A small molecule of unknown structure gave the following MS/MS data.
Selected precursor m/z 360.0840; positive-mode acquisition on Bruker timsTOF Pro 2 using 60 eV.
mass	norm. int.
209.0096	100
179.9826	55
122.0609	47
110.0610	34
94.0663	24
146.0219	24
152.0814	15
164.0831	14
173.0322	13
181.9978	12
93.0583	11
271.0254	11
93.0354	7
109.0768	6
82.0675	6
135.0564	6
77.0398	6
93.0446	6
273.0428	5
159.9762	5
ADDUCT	[M+H]+
FORMULA	C14H13ClF3N5O
SMILES	n1c(O)cc(C2CCN(c3ncc(C(F)(F)F)cc3Cl)C2)nc1N
NAME	2-amino-6-{1-[3-chloro-5-(trifluoromethyl)pyridin-2-yl]pyrrolidin-3-yl}pyrimidin-4-ol
